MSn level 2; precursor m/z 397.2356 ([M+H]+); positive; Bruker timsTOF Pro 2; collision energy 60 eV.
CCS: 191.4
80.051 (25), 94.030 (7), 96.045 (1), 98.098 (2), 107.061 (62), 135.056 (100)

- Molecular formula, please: C21H28N6O2
- Suggested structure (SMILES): Cc1ncc(C(=O)N2CCCC(N(C)C(=O)c3cnc(C)nc3C)CC2)c(C)n1
